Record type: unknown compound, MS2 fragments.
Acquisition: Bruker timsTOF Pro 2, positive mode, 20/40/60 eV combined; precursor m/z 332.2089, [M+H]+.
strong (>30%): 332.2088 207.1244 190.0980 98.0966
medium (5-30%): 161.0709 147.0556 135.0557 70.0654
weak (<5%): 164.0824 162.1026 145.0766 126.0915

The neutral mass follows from [M+H]+ as 332.2089 - 1.0073 = 331.2016 Da.
Filtering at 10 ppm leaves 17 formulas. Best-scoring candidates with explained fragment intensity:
C17H25N5O2 +2.4 ppm, 100%
C12H26ClN9 +5.0 ppm, 97%
C12H23F2N9 -8.5 ppm, 98%
Explained-intensity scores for C17H25N5O2 and C12H23F2N9 are indistinguishable; the molecular formula is C17H25N5O2 (+2.4 ppm, RDBE 8).
Identify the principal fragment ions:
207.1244 C10H15N4O+, loss of C7H11NO
190.0980 C10H12N3O+, loss of C7H14N2O
161.0709 C9H9N2O+, loss of C8H17N3O
147.0556 C8H7N2O+, loss of C9H19N3O
145.0766 C9H9N2+, loss of C8H17N3O2
135.0557 C7H7N2O+, loss of C10H19N3O
126.0915 C7H12NO+, loss of C10H14N4O
98.0966 C6H12N+, loss of C11H14N4O2
70.0654 C4H8N+, loss of C13H18N4O2
Portions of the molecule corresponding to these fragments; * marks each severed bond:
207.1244 *N1CCN(c2ncccc2C(N)=O)CC1
126.0915 *C(=O)C1(C)CCCNC1
98.0966 *C1(C)CCCNC1
70.0654 *CCCNC*
Everything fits 2-[4-(3-methylpiperidine-3-carbonyl)piperazin-1-yl]pyridine-3-carboxamide, C17H25N5O2, SMILES CC1(C(=O)N2CCN(c3ncccc3C(N)=O)CC2)CCCNC1.
